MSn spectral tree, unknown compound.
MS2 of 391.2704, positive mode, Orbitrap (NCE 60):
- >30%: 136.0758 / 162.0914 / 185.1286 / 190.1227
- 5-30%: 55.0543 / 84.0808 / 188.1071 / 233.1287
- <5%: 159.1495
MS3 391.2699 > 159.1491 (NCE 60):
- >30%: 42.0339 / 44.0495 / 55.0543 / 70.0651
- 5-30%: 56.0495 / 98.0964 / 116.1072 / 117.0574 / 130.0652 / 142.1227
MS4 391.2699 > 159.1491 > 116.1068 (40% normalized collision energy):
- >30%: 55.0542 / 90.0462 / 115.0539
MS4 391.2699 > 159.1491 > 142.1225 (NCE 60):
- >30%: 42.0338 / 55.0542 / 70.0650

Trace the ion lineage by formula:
C21H35N4O3+ -(C13H16N2O2)-> C8H19N2O+ -(C2H5N)-> C6H14NO+
C21H35N4O3+ -(C13H16N2O2)-> C8H19N2O+ -(H3N)-> C8H16NO+
ADDUCT: [M+H]+
FORMULA: C21H34N4O3
SMILES: COc1ccccc1N1CCC(NC(=O)NCCN2CCOC(C)(C)C2)CC1
